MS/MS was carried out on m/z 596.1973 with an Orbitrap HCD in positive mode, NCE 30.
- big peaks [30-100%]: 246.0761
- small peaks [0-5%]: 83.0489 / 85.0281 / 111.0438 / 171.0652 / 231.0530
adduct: [M+H]+
formula: C27H33NO14
fragments: 246.0761 C13H12NO4+, 171.0652 C8H11O4+
smiles: c12nc3occc3c(OC)c1ccc(OC1OC(C)C(O)C(OC3OC(CO)C(O)C(O)C3O)C1OC(C)=O)c2OC
name: Haplosidine
reported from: Haplophyllum acutifolium
